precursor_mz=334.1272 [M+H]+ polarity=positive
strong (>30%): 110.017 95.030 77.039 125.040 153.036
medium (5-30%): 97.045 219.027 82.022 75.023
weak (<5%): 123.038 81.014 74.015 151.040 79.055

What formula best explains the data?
C15H18F3NO4
Major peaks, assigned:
219.027 C9H6F3O3+, 77.039 C6H5+, 75.023 C6H3+, 74.015 C6H2+
Any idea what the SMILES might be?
COc1ccc(OC(F)(F)F)c(C(=O)NCC2CCCOC2)c1
Instrument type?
Bruker timsTOF Pro 2
Energy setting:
60 eV
CCS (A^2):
168.7
